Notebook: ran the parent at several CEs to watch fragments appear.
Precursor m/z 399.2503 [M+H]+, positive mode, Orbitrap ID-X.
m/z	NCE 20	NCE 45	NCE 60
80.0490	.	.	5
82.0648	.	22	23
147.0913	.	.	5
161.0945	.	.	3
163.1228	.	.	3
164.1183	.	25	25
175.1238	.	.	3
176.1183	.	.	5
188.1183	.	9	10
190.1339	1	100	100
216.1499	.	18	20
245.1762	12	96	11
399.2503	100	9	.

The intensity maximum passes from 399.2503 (C21H31N6O2+) at low energy to 190.1339 (C11H16N3+) at high energy.
Assigned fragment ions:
245.1762 C14H21N4+; 216.1499 C13H18N3+; 190.1339 C11H16N3+; 188.1183 C11H14N3+; 164.1183 C9H14N3+; 82.0648 C5H8N+
Molecular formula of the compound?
C21H30N6O2
Propose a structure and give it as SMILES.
Cc1nc(C2CC2)nc(N2CCN(Cc3nnc(C4CCOCC4)o3)CC2)c1C
